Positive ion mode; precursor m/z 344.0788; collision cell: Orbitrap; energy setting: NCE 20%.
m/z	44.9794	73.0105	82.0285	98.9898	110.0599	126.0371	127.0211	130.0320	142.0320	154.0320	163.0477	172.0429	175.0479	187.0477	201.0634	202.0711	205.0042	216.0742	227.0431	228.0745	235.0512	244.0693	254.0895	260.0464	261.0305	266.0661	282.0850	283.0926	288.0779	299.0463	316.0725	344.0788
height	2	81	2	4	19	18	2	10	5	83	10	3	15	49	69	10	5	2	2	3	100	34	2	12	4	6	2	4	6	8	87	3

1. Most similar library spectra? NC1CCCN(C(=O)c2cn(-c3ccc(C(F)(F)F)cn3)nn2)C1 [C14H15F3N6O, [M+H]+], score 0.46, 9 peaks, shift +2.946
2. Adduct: [M+H]+
3. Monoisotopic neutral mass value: 343.0715
4. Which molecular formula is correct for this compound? C13H12F3N5OS
5. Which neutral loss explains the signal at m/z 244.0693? C3H4N2S
6. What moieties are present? amide, pyridine, trifluoromethyl
7. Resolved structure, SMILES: N(C(=O)c1snnc1C)C1CN(c2cc(C(F)(F)F)ccn2)C1
